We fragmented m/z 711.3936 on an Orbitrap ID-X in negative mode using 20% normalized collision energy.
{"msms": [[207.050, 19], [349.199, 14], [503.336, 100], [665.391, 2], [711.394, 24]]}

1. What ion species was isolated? [M+HCOO]-
2. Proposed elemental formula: C36H58O11
3. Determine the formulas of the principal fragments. 503.336 C30H47O6-, 349.199 C20H29O5-, 207.050 C7H11O7-
4. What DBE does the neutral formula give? 8
5. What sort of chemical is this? Triterpenoids
6. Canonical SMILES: CC1(C)CCC2(C(=O)OC3OC(CO)C(O)C(O)C3O)CCC3(C)C(=CCC4C5(C)CC(O)C(O)C(C)(C)C5C(O)CC43C)C2C1O
